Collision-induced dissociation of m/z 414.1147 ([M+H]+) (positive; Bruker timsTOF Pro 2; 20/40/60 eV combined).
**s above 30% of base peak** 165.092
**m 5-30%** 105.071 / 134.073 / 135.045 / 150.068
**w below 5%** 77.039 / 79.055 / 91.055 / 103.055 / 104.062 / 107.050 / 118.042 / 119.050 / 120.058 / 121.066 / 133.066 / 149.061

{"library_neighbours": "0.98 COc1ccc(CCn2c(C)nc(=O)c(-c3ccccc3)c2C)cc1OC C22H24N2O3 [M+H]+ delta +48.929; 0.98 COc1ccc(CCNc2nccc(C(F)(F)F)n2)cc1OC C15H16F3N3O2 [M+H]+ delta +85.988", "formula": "C19H24ClNO5S", "fragments": "165.092 C10H13O2+; 135.045 C8H7O2+; 133.066 C9H9O+; 121.066 C8H9O+; 105.071 C8H9+", "diagnostic_ions": "121.066 = methoxybenzyl; 107.050 = hydroxybenzyl; 91.055 = benzyl/tropylium; 77.039 = phenyl", "smiles": "CCOc1cc(C)c(Cl)cc1S(=O)(=O)NCCc1ccc(OC)c(OC)c1"}
